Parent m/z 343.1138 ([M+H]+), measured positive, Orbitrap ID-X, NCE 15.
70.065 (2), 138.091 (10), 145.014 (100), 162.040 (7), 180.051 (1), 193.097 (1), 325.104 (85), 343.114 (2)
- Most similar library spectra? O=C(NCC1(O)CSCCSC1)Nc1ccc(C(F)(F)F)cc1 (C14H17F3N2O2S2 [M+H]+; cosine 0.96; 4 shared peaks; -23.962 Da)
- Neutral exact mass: 342.1072
- Formula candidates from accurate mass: C12H18ClF3N4O2 (-1.5 ppm), C15H22N2O3S2 (-1.9 ppm), C13H16F2N6OS (-2.7 ppm); 41 CHNOPSFCl formulas within 5 ppm
- Neutral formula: C15H22N2O3S2
- Annotate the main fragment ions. 325.104 C15H21N2O2S2+, 162.040 C6H12NS2+, 145.014 C6H9S2+, 138.091 C8H12NO+
- Which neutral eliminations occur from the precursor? H2O (water) to 325.104
- Resolved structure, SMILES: CCOc1ccccc1NC(=O)NCC1(O)CSCCSC1
